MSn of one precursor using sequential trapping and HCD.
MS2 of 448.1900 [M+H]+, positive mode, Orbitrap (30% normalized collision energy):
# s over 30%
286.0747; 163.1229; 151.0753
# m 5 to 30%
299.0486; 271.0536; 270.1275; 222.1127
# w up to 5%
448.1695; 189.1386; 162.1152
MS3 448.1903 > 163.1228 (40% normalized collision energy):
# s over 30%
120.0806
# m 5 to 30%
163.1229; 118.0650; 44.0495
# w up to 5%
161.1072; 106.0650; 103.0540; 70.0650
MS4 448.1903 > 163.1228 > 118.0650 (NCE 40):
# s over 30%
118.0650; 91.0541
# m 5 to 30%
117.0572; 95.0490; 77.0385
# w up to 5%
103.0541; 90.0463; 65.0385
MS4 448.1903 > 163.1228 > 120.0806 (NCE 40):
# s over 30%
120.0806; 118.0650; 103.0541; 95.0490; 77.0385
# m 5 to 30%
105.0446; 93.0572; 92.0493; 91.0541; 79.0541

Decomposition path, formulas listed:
C22H30N3O5S+ -(C12H15NO5S)-> C10H15N2+ -(C2H7N)-> C8H8N+
C22H30N3O5S+ -(C12H15NO5S)-> C10H15N2+ -(C2H5N)-> C8H10N+
Formula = C22H29N3O5S
Smiles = COc1ccc(CC(=O)NCCS(=O)(=O)N2CCN(c3ccccc3)CC2)cc1OC
